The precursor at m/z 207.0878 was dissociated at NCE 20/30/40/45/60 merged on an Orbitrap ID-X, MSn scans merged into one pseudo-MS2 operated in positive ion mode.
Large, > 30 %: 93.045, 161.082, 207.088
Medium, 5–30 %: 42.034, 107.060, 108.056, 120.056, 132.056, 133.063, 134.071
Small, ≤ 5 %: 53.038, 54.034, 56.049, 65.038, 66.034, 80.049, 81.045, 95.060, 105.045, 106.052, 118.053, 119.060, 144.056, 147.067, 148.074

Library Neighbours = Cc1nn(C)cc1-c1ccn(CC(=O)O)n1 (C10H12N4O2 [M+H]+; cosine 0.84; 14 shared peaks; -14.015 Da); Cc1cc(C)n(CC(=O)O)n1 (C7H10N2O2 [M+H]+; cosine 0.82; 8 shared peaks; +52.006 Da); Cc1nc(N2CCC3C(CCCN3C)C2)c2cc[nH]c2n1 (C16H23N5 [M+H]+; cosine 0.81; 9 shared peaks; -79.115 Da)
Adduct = [M+H]+
Candidate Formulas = C9H10N4O2 (+0.7 ppm), C9H18OS2 (+3.0 ppm), C6H11FN4O3 (-4.8 ppm)
Formula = C9H10N4O2
Rdbe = 7
Smiles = OC(=O)Cn1ccc(-c2cnn(C)c2)n1
